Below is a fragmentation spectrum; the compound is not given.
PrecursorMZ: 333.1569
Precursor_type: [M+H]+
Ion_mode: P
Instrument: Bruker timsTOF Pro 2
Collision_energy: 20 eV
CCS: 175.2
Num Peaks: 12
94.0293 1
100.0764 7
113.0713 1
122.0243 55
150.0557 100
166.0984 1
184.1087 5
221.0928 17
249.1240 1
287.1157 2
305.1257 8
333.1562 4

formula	C16H20N4O4
smiles	n1oc(C2C(C)OCCN2C(=O)c2cccnc2OCC)nc1C
